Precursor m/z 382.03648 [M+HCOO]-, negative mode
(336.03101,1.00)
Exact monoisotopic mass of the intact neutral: 337.0385. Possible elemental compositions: C15H13Cl2N3O2 (-0.6 ppm), C7H17Cl2N5O4S (+1.3 ppm), C21H7NO4 (+2.3 ppm), C9H10F3N7S2 (-2.5 ppm), C11H5F6N5O (-4.6 ppm); 50 CHNOPSFCl formulas within 5 ppm. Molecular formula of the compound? C15H13Cl2N3O2. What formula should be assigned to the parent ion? C16H14Cl2N3O4-. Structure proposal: c1(Cl)cc(C(=O)NCCNC(=O)c2ccncc2)ccc1Cl. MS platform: Orbitrap ID-X. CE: 15% (normalized).
